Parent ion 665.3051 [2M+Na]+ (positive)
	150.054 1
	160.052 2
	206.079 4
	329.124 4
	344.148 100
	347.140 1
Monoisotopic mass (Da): 321.1576. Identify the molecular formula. C17H23NO5. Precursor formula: C34H46N2NaO10+. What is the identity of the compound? 1-[3-(2-methoxy-4-methylphenoxy)propanoyl]piperidine-3-carboxylic acid. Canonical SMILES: COc1cc(C)ccc1OCCC(=O)N1CCCC(C(=O)O)C1. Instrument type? Bruker timsTOF Pro 2. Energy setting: 60 eV. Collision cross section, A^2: 237.8.
